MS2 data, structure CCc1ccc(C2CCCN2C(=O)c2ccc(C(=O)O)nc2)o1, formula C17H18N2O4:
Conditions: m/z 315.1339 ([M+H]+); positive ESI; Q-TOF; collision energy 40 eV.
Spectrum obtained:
78.034=328 91.054=168 106.029=999 123.045=704 147.080=253 150.019=179 150.091=185 162.092=439 163.101=182 164.107=168 172.076=214 200.071=612
Ion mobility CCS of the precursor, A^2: 172.1
